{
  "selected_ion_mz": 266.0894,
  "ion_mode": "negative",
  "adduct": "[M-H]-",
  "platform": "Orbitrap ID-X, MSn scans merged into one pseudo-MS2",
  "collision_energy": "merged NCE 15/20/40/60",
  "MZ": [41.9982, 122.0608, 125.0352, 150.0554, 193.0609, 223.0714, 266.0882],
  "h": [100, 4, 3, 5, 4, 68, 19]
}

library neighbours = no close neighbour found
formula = C10H13N5O4
fragments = 223.0714 C10H11N2O4-, 150.0554 C8H8NO2-, 41.9982 CNO-
class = Nucleosides, nucleotides, and analogues > Pyrimidine nucleosides > Pyrimidine 2,3-dideoxyribonucleosides
name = zidovudine [azt]
smiles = Cc1cn(C2CC(N=[N+]=[N-])C(CO)O2)c(=O)[nH]c1=O
